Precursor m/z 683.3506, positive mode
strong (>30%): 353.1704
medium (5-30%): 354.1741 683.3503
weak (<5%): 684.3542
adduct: [2M+Na]+
formula: C16H22N6O2
rdbe: 9
instrument: Bruker timsTOF Pro 2
collision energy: 20/40/60 eV combined
ccs: 267.3
